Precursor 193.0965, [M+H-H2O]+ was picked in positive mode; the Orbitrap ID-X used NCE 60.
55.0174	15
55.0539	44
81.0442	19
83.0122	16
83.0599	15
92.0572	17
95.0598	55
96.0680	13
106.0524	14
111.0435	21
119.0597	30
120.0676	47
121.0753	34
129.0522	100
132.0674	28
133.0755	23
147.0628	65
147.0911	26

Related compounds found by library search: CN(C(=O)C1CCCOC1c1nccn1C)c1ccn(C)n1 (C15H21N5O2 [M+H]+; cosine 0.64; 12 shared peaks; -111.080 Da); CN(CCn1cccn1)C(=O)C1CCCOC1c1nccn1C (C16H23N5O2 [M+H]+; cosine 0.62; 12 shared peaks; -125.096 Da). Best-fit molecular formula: C10H14N2O3. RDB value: 5. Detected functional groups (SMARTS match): carboxylic acid, imidazole. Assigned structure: Cn1ccnc1C1OCCCC1C(=O)O.
